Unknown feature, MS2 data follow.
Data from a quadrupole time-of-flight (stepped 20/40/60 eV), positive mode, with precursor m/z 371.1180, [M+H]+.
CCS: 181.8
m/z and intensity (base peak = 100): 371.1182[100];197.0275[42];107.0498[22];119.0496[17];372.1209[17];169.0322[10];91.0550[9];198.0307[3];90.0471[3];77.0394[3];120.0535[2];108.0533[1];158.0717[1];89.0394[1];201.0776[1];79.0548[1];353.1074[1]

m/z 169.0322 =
C8H9O2S+
Motif-indicating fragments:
77.0394 = phenyl
Molecular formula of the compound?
C18H18N4O3S
Report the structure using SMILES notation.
c1c(S(C)(=O)=O)ccc(C)c1C(=O)Nc1cccc(-c2n[nH]c(C)n2)c1
Assigned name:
5-methanesulfonyl-2-methyl-N-[3-(5-methyl-1H-1,2,4-triazol-3-yl)phenyl]benzamide
